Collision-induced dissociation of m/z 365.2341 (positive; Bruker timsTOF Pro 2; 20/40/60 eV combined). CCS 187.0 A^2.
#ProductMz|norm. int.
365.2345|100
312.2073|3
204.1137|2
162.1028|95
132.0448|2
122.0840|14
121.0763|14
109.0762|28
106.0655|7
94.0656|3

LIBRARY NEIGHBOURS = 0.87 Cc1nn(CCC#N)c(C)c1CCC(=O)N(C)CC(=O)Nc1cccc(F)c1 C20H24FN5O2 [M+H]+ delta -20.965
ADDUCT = [M+H]+
NEUTRAL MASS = 364.2263
FORMULA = C22H28N4O
FRAGMENTS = 312.2073 C19H26N3O+; 162.1028 C9H12N3+; 122.0840 C7H10N2+; 121.0763 C7H9N2+; 109.0762 C6H9N2+; 106.0655 C7H8N+
GROUPS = amide; nitrile; benzene ring; pyrazole
SMILES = Cc1nn(CCC#N)c(C)c1CCC(=O)N1CCCCCc2ccccc21
NAME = 3-{4-[3-(1,2,3,4,5,6-hexahydro-1-benzazocin-1-yl)-3-oxopropyl]-3,5-dimethyl-1H-pyrazol-1-yl}propanenitrile
